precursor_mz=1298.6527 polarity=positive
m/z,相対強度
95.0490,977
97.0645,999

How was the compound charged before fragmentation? [M+NH4]+
Which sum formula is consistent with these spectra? C64H96O26
Composition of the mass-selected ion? C64H100NO26+
Any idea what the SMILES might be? C1(OC2OC(CO)C(O)C(O)C2O)C(C)OC(OC2C(C)OC(OC3C(C)OC(OC4C(C)OC(OC5CCC6(C)C(=CCC7(O)C6C(OC(C)=O)C(OC(=O)c6ccccc6)C6(C)C(C(C)=O)CCC76O)C5)CC4OC)CC3OC)CC2OC)C(O)C1OC
Instrument: Orbitrap ID-X
Collision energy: NCE 60
